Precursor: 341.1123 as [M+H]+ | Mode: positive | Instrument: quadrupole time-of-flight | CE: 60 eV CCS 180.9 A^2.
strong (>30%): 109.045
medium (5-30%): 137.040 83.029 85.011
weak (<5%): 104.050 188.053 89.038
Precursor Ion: C19H18FN2OS+
Diagnostic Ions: 109.045 = fluorobenzyl
Formula: C19H17FN2OS
Rdbe: 12
Smiles: Cc1cc(F)cc(C(=O)NCCc2csc(-c3ccccc3)n2)c1
